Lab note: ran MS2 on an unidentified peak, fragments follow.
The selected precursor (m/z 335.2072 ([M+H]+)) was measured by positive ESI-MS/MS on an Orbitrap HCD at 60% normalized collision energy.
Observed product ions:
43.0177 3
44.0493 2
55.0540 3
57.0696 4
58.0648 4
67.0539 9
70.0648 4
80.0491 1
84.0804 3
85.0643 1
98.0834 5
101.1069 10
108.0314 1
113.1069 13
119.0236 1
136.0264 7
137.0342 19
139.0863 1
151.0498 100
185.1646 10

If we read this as [M+H]+, the neutral should be 335.2072 - 1.0073 = 334.1999 Da.
My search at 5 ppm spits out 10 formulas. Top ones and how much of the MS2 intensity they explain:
C12H27ClN8O +0.9 ppm, 99%
C11H27N8O2P +1.4 ppm, 40%
C17H26N4O3 -1.7 ppm, 100%
C10H26N10OS -3.7 ppm, 86%
Top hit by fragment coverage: C17H26N4O3 [-1.7 ppm, RDBE 7]
Peak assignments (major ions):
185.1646 C10H21N2O+, loss of C7H6N2O2
151.0498 C7H7N2O2+, loss of C10H20N2O
137.0342 C6H5N2O2+, loss of C11H22N2O
136.0264 C6H4N2O2+, loss of C11H23N2O
113.1069 C6H13N2+, loss of C11H14N2O3
101.1069 C5H13N2+, loss of C12H14N2O3
98.0834 C5H10N2+, loss of C12H17N2O3
67.0539 C5H7+, loss of C12H20N4O3
57.0696 C4H9+, loss of C13H18N4O3; butyl cation
Confirmed: COc1cc(NC(=O)N2CCN(C3CCOCC3)CC2C)ccn1 (C17H26N4O3).
